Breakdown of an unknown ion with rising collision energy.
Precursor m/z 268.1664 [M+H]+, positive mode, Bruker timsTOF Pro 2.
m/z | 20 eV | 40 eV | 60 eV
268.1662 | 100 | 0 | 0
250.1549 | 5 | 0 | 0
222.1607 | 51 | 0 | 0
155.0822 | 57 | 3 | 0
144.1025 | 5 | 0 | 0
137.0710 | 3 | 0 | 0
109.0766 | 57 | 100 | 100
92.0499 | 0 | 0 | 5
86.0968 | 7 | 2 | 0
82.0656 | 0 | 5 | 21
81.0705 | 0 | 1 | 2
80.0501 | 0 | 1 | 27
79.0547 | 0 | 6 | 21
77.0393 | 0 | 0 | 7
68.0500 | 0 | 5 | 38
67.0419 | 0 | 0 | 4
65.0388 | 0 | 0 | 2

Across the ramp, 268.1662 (C13H22N3O3+) is the base peak at the low end and 109.0766 (C6H9N2+) at the high end.
{"fragments": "222.1607 C12H20N3O+, 109.0766 C6H9N2+, 82.0656 C5H8N+, 80.0501 C5H6N+, 68.0500 C4H6N+", "formula": "C13H21N3O3", "smiles": "n1(CC(=O)N(CC(=O)O)CC(C)C)nc(C)cc1C"}
